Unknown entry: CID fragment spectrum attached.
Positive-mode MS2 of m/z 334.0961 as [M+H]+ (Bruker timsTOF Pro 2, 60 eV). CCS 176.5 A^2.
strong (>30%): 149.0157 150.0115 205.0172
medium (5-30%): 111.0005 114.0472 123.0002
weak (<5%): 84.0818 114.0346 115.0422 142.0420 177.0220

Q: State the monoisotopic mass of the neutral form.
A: 333.0880
Q: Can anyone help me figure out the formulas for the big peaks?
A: 205.0172 C10H6ClN2O+; 177.0220 C9H6ClN2+; 111.0005 C6H4Cl+
Q: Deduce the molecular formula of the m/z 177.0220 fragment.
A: C9H6ClN2+
Q: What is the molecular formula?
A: C16H16ClN3O3
Q: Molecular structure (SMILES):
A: [nH]1nc(C(=O)N2CCCC(C(=O)O)C2)cc1-c1ccccc1Cl
